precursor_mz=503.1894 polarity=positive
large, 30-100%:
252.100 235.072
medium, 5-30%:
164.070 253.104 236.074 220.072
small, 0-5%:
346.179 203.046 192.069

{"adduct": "[2M+H]+", "formula": "C11H13N3O4", "fragments": "220.072 C10H10N3O3+, 164.070 C9H10NO2+", "groups": "ester; amide; imide; methoxy; aniline nitrogen; urea; benzene ring", "smiles": "COC(=O)c1cccc(NCC(=O)NC(N)=O)c1", "instrument": "Bruker timsTOF Pro 2", "collision_energy": "20 eV", "ccs": "216.5"}
